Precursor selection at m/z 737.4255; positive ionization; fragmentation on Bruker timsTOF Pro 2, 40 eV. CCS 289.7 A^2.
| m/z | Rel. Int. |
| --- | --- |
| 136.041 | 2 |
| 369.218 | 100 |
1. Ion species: [2M+H]+
2. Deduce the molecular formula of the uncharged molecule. C22H28N2O3
3. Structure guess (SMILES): CCOc1ccc(CCC2CCN(C(=O)c3ccc(=O)n(C)c3)CC2)cc1
